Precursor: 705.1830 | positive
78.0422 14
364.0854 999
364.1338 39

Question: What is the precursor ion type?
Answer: [2M+Na]+
Question: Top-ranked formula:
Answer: C15H20ClN3O2S
Question: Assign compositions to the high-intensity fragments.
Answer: 364.0854 C15H20ClN3NaO2S+
Question: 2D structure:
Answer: CCn1c(SCC(C)(CO)CO)nnc1-c1cccc(Cl)c1
Question: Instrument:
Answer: Bruker timsTOF Pro 2
Question: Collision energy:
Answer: 60 eV
Question: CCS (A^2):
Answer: 255.0
